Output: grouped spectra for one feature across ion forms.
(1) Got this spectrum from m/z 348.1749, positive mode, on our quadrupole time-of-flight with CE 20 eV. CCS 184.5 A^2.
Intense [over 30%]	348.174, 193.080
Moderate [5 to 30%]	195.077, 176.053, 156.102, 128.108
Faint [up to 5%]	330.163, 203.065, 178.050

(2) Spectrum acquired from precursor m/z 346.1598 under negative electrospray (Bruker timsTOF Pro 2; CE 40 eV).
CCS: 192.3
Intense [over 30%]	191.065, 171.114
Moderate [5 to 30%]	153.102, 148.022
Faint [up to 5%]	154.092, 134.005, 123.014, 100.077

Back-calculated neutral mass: 347.1676 from 348.1749 as [M+H]+; 347.1671 from 346.1598 as [M-H]-.
1. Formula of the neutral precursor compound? C18H25N3O2S
2. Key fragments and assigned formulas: from the [M+H]+ precursor, 330.163 C18H24N3OS+; 193.080 C10H13N2S+; 176.053 C10H10NS+; 156.102 C8H14NO2+; 128.108 C7H14NO+
3. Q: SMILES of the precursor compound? CC(NC(=O)C(C)(C)C)C(=O)NCCCc1nc2ccccc2s1
